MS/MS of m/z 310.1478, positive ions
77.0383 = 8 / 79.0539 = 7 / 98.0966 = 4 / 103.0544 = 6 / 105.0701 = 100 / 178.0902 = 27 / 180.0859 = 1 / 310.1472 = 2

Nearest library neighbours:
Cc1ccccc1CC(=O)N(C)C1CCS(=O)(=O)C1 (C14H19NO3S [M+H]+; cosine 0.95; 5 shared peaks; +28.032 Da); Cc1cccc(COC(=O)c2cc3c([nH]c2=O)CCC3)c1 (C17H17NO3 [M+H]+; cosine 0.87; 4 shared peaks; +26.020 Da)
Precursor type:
[M+H]+
State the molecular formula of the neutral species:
C16H23NO3S
Product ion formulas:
178.0902 C7H16NO2S+; 105.0701 C8H9+; 103.0544 C8H7+; 98.0966 C6H12N+; 79.0539 C6H7+; 77.0383 C6H5+
Which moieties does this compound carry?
amide; sulfone; benzene ring
Propose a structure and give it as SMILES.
CCCN(C(=O)Cc1ccccc1C)C1CCS(=O)(=O)C1
Which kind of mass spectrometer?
Bruker timsTOF Pro 2
Energy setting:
stepped 20/40/60 eV
Collision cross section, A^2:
171.1
